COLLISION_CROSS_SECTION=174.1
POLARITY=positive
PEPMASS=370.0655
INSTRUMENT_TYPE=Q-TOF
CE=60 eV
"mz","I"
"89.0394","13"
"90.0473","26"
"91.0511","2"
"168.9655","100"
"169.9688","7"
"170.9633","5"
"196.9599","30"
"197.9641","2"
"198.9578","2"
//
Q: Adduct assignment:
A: [M+H]+
Q: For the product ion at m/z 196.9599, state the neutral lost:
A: C8H15NO3
Q: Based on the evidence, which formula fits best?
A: C16H20BrNO4
Q: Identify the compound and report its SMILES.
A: Cc1c(Br)cccc1C(=O)N(CCC(=O)O)C1CCOCC1
